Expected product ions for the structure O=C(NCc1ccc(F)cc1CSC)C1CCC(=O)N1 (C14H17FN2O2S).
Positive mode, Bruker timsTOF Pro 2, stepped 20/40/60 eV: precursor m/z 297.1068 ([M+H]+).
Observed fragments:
- +++ [30-100%]: 123.061 [C8H8F+]; 169.049 [C9H10FS+]
- ++ [5-30%]: 77.039 [C6H5+]; 84.045 [C4H6NO+]; 103.055 [C8H7+]; 138.072 [C8H9FN+]; 249.104 [C13H14FN2O2+]
- + [0-5%]: 97.045 [C6H6F+]; 109.045 [C7H6F+]; 171.044
CCS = 168.4
